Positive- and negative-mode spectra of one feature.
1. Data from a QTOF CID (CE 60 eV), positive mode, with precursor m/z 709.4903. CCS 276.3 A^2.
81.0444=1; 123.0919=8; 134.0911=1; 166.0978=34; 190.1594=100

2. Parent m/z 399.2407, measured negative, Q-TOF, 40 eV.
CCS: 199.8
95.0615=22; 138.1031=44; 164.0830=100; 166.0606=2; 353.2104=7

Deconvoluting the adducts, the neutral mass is 354.2415 from 709.4903 as [2M+H]+, 354.2425 from 399.2407 as [M+HCOO]-.
Question: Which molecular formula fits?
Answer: C21H30N4O
Question: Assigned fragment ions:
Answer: from the [M+HCOO]- precursor, 164.0830 C8H10N3O-, 138.1031 C7H12N3-, 95.0615 C5H7N2-
Question: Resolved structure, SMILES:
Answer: Cc1cc(CC(C)NC(=O)N2CCc3ccc(C(C)(C)C)cc3C2)n[nH]1
